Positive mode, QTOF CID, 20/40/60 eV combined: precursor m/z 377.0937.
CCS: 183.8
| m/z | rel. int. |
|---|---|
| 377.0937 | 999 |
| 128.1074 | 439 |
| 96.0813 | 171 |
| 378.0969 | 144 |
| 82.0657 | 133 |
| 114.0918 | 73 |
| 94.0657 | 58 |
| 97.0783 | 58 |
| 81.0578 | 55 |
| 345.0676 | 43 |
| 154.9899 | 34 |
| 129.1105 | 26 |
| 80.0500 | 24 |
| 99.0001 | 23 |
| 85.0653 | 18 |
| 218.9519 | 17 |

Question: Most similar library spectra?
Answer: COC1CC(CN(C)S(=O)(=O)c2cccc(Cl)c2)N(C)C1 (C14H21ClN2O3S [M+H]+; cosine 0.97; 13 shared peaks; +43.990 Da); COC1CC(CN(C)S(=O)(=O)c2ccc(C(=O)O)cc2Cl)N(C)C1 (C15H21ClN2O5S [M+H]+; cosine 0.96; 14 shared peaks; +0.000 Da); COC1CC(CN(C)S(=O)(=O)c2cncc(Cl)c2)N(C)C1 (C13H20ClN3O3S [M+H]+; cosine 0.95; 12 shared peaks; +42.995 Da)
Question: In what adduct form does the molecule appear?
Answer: [M+H]+
Question: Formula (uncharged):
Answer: C15H21ClN2O5S
Question: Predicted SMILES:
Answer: COC1CC(CN(C)S(=O)(=O)c2ccc(C(=O)O)c(Cl)c2)N(C)C1
